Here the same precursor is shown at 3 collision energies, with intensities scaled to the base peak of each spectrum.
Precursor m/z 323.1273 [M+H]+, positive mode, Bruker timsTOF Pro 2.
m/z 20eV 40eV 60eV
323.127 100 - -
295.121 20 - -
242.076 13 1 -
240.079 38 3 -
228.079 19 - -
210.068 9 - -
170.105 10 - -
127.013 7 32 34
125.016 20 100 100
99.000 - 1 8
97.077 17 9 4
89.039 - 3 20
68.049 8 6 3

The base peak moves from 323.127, C15H20ClN4O2+, at the lowest energy to 125.016, C7H6Cl+, at the highest.
{"formula": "C15H19ClN4O2", "smiles": "Cn1cc(CN(CCCC(=O)O)Cc2ccccc2Cl)nn1"}
